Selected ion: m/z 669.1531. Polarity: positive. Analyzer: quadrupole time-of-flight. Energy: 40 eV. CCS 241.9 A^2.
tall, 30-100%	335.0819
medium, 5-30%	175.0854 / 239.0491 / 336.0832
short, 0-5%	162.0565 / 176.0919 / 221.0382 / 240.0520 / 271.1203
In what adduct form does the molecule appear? [2M+H]+. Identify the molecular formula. C14H14N4O4S. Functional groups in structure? sulfone; methoxy; benzene ring; imidazole. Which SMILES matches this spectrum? COc1cccc(-n2ccnc2S(=O)(=O)Cc2noc(C)n2)c1.
